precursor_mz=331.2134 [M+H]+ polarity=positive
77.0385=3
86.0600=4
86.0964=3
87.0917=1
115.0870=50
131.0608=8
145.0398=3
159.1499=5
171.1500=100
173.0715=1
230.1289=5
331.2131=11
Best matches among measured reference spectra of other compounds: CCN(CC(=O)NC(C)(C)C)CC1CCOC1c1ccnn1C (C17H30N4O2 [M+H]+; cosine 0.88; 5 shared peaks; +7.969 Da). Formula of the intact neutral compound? C18H26N4O2. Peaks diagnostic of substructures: 77.0385 = phenyl. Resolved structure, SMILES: CCN(CCc1nc(-c2ccccc2)no1)CC(=O)NC(C)(C)C. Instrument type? Bruker timsTOF Pro 2. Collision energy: stepped 20/40/60 eV. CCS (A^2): 183.8.
